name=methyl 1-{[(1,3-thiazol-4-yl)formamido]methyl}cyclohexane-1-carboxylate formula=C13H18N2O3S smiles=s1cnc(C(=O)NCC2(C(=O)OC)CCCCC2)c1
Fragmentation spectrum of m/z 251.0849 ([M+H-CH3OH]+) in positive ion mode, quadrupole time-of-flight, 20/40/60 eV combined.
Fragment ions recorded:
strong (>30%): 111.9855 [C4H2NOS+] 129.0123 [C4H5N2OS+] 95.0857 [C7H11+]
medium (5-30%): 223.0902 [C11H15N2OS+] 83.9902 [C3H2NS+] 67.0542 [C5H7+] 141.0124 [C5H5N2OS+]
CCS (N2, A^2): 152.3
